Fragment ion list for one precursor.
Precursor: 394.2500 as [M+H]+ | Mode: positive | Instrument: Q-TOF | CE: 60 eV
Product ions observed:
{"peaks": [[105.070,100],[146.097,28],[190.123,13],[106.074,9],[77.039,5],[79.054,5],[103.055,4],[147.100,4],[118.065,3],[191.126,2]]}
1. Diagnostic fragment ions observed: 77.039 = phenyl
2. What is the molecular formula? C24H31N3O2
3. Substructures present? amide; secondary amine; tertiary amine; benzene ring; morpholine
4. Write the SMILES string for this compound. CC(NCc1ccccc1CN1CCOCC1)C(=O)N1CCCc2ccccc21
